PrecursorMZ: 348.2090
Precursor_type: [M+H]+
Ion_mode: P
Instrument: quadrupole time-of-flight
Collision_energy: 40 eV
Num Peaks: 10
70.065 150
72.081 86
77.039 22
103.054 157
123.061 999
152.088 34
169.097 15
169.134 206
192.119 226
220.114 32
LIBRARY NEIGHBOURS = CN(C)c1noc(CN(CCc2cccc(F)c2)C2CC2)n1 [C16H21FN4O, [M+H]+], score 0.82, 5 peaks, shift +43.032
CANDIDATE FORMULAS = C14H29F4N3S (-0.3 ppm), C19H26FN3O2 (+2.4 ppm), C16H27F6N (-8.8 ppm), C17H34NO2PS (-8.8 ppm); 28 CHNOPSFCl formulas within 10 ppm
FORMULA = C19H26FN3O2
SMILES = O=C(CN(CCc1ccc(F)cc1)C1CC1)NCC(=O)N1CCCC1
